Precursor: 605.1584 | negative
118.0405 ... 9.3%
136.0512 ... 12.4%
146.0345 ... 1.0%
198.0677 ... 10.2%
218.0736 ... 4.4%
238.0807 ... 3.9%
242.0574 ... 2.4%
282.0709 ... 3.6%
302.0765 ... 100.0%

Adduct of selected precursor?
[2M-H]-
Molecular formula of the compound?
C12H12F3N3O3
Give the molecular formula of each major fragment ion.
218.0736 C11H9FN3O-, 198.0677 C11H8N3O-, 136.0512 C6H6N3O-, 118.0405 C6H4N3-
Which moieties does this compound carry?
carboxylic acid, amide, pyridine, pyrrolidine, trifluoromethyl
2D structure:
Nc1ccncc1C(=O)N1CC(C(=O)O)C(C(F)(F)F)C1
Which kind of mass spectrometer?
Bruker timsTOF Pro 2
Which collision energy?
20/40/60 eV combined
CCS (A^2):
223.3
